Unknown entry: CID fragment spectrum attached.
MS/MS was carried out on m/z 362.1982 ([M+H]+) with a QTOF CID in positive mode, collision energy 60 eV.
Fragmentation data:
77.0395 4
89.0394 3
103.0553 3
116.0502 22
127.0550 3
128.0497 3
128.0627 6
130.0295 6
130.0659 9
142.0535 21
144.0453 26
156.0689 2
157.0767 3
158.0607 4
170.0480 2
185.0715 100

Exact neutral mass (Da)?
361.1903
The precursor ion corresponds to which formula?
C21H24N5O+
List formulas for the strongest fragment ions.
185.0715 C11H9N2O+, 142.0535 C9H6N2+, 116.0502 C8H6N+
Give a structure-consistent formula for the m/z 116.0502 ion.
C8H6N+
Proposed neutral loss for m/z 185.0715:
C10H15N3
Which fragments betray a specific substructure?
77.0395 = phenyl
Which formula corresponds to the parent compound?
C21H23N5O
Count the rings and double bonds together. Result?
13
Groups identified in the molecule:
amide, tertiary amine, benzene ring, pyridine, piperazine, pyrazole
Tentative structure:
Cn1cc(C(=O)N2CCN(Cc3ccccn3)CC2)c(-c2ccccc2)n1
What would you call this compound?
1-(1-methyl-3-phenyl-1H-pyrazole-4-carbonyl)-4-[(pyridin-2-yl)methyl]piperazine
